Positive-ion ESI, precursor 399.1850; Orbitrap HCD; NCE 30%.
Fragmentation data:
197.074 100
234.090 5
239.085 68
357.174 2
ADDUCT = [M+H]+
CANDIDATE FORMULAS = C15H25F3N4O5 (0.0 ppm), C21H26N4O2S (+0.2 ppm), C18H32F2O3S2 (+4.1 ppm); 50 CHNOPSFCl formulas within 5 ppm
FORMULA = C21H26N4O2S
FRAGMENTS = 239.085 C11H15N2O2S+; 197.074 C9H13N2OS+
CLASS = Indoles
SMILES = CC(=O)N(CC(C)C)c1nc(C)c(C(=O)NCCc2c[nH]c3ccccc23)s1
